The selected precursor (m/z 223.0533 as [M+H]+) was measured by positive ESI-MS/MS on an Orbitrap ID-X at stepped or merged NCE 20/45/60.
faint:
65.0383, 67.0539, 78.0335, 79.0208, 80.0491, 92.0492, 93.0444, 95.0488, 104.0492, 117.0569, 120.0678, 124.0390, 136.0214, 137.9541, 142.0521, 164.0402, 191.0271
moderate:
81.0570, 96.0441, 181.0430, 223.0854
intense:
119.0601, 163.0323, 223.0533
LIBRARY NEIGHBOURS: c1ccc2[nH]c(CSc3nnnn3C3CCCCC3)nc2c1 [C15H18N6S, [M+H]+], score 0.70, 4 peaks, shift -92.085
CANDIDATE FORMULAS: C10H10N2O2S (-1.2 ppm), C8H12FO4P (+1.4 ppm), C10H7F5 (-3.5 ppm), C18H6 (-4.2 ppm); 9 CHNOPSFCl formulas within 5 ppm
FORMULA: C10H10N2O2S
GROUPS: carboxylic acid, pyridine, thiophene
SMILES: Cc1cc(C)c2c(N)c(C(=O)O)sc2n1
